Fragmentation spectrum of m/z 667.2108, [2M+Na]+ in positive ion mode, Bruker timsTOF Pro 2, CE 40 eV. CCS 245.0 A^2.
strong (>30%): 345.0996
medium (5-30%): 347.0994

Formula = C14H18N4O3S
